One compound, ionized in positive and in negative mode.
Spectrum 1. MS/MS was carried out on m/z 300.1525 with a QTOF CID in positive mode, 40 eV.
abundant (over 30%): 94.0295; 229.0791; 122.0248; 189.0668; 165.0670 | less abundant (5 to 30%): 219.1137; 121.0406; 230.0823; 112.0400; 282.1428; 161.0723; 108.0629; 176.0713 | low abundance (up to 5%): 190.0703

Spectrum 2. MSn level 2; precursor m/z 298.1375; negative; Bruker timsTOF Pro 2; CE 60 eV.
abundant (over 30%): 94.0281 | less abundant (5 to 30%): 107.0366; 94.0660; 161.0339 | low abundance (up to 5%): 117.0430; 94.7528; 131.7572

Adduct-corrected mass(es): 299.1452 from 300.1525 as [M+H]+; 299.1448 from 298.1375 as [M-H]-.
FORMULA	C14H19F2N3O2
FRAGMENTS	from the [M+H]+ precursor, 229.0791 C10H11F2N2O2+, 219.1137 C12H15N2O2+, 189.0668 C10H9N2O2+, 165.0670 C8H9N2O2+, 122.0248 C6H4NO2+
SMILES	CCC1CN(C(=O)c2cccc(=O)[nH]2)CCN1CC(F)F
